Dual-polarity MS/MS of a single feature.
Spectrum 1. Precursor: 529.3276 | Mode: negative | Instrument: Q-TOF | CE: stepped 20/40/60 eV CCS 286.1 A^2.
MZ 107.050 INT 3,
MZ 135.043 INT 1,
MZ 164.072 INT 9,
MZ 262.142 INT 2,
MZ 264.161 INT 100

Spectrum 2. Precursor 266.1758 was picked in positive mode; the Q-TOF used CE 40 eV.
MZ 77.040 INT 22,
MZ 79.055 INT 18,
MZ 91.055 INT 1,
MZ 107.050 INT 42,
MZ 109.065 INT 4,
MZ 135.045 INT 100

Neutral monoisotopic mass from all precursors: 265.1674 from 529.3276 as [2M-H]-; 265.1685 from 266.1758 as [M+H]+.
- What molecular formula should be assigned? C15H23NO3
- MS2 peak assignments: from the [2M-H]- precursor, 264.161 C15H22NO3-, 164.072 C9H10NO2-
- Which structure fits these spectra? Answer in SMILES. CCC(CC)C(O)CNC(=O)c1ccc(C)c(O)c1
- Known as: N-(3-ethyl-2-hydroxypentyl)-3-hydroxy-4-methylbenzamide
